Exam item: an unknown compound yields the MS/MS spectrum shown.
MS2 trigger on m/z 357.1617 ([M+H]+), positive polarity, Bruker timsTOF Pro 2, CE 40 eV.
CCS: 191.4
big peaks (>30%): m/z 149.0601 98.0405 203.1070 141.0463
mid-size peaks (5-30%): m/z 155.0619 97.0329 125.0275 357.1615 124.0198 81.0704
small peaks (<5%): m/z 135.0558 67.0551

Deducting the [M+H]+ adduct from the precursor gives 357.1617 - 1.0073 = 356.1544 Da.
Of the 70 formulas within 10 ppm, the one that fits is C20H21FN2O3 (+2.3 ppm, RDBE 11).
Product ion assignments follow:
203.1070 C13H15O2+, loss of C7H7FN2O
155.0619 C7H8FN2O+, loss of C13H14O2
149.0601 C9H9O2+, loss of C11H13FN2O
141.0463 C6H6FN2O+, loss of C14H16O2
98.0405 C5H5FN+, loss of C15H17NO3
Rough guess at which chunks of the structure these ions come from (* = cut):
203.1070 *C1(c2ccc3c(c2)OCCO3)CCCC1
155.0619 *CNC(=O)c1ccncc1F
141.0463 *NC(=O)c1ccncc1F
98.0405 *c1ccncc1F
With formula C20H21FN2O3, the structure that explains the spectrum is O=C(NCC1(c2ccc3c(c2)OCCO3)CCCC1)c1ccncc1F.
Some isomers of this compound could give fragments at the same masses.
